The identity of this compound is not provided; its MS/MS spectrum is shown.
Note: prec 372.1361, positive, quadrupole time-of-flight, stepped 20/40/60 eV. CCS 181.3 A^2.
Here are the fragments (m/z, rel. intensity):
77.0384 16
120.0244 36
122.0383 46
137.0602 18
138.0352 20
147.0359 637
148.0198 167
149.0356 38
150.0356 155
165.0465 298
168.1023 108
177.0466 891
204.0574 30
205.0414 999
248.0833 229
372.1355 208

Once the [M+H]+ adduct is accounted for, M = 372.1361 - 1.0073 = 371.1288 Da.
Mass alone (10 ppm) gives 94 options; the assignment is C19H18FN3O4, error +1.9 ppm, RDBE 12.
Consistent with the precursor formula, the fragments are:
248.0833 C12H11FN3O2+, loss of C7H8O2
205.0414 C10H6FN2O2+, loss of C9H13NO2
177.0466 C9H6FN2O+, loss of C10H13NO3
165.0465 C8H6FN2O+, loss of C11H13NO3
147.0359 C8H4FN2+, loss of C11H15NO4
These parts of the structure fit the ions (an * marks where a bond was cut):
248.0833 *CCNC(=O)Cn1cnc2cc(F)ccc2c1=O
205.0414 *C(=O)Cn1cnc2cc(F)ccc2c1=O
177.0466 *Cn1cnc2cc(F)ccc2c1=O
165.0465 *n1cnc2cc(F)ccc2c1=O
Our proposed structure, COc1ccccc1OCCNC(=O)Cn1cnc2cc(F)ccc2c1=O, matches the formula C19H18FN3O4.
